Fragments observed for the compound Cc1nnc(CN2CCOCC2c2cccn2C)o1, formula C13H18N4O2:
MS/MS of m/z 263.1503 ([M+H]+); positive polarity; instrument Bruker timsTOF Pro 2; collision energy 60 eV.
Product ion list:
strong (>30%): 94.066 [C6H8N+]
medium (5-30%): 77.039 [C6H5+] 78.034 [C5H4N+] 80.049 [C5H6N+] 81.058 [C5H7N+] 82.066 [C5H8N+] 93.058 [C6H7N+] 96.082 [C6H10N+] 124.077 [C7H10NO+]
weak (<5%): 81.046 [C4H5N2+] 83.049 [C5H7O+] 85.040 [C3H5N2O+] 92.050 [C6H6N+] 95.074 [C6H9N+] 106.068 [C7H8N+] 107.069 107.072 [C7H9N+] 108.042 108.083 [C7H10N+] 147.092 [C9H11N2+]
